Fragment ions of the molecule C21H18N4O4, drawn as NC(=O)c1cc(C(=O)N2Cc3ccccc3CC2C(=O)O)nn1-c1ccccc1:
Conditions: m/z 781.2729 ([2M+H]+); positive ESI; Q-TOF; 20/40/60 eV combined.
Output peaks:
132.0803 (154), 214.0618 (503), 345.1347 (253), 391.1399 (999)
